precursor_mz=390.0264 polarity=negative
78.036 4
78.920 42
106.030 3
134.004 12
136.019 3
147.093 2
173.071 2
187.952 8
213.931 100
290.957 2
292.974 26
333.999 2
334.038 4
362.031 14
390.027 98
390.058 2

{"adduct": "[M-H]-", "formula": "C17H15BrFN3O2", "rdbe": "11", "smiles": "O=C(Nc1ccc(Br)c(F)c1)c1cccc(C(=O)N2CCCC2)n1", "name": "N-(4-bromo-3-fluorophenyl)-6-(pyrrolidine-1-carbonyl)pyridine-2-carboxamide", "instrument": "Bruker timsTOF Pro 2", "collision_energy": "40 eV", "ccs": "186.3"}
